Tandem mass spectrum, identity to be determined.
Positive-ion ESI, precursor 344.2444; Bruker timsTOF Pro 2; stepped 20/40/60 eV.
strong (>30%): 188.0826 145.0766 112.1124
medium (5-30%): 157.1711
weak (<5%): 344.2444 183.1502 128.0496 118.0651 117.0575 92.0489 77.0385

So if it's [M+H]+, the molecule itself is 344.2444 - 1.0073 = 343.2371 Da.
Entry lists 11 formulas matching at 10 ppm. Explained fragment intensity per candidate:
C19H29N5O -0.3 ppm, 100%
C11H31ClFN9 -1.1 ppm, 46%
C14H29F4N5 +3.5 ppm, 58%
C16H30FN5O2 -3.6 ppm, 24%
C17H34N3O2P -5.1 ppm, 24%
With C19H29N5O, the peak at m/z 183.1502 becomes C10H19N2O+; with C14H29F4N5 it stays unassigned.
Fragment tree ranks C19H29N5O first (-0.3 ppm, RDBE 8).
Diagnostic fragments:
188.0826 C10H10N3O+, loss of C9H20N2
183.1502 C10H19N2O+, loss of C9H11N3
157.1711 C9H21N2+, loss of C10H9N3O
145.0766 C9H9N2+, loss of C10H21N3O
112.1124 C7H14N+, loss of C12H16N4O
Assigned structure C(NC(=O)N1CCC(CCN(C)C)CC1)c1nc2ccccc2n1C; molecular formula C19H29N5O.
